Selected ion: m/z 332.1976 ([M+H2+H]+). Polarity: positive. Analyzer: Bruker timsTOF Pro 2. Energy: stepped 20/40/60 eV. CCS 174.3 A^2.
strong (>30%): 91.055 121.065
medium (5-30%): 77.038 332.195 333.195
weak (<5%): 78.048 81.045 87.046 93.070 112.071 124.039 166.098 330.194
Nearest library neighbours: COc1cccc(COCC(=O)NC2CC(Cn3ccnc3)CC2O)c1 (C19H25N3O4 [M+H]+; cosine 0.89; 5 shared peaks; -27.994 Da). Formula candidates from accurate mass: C18H23N3O3 (+2.2 ppm), C17H28ClNO3 (-3.3 ppm), C10H27N5O5S (+4.2 ppm), C14H29ClFNO4 (-6.8 ppm), C11H28N3O6P (+9.4 ppm); 36 CHNOPSFCl formulas within 10 ppm. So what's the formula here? C18H23N3O3. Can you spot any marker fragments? 91.055 = benzyl/tropylium, 77.038 = phenyl. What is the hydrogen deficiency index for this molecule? 9. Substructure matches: amide, methoxy, benzene ring, piperidine, pyrazole. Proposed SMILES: COc1cccc(COCC(=O)N2CCCC(c3ccn[nH]3)C2)c1.
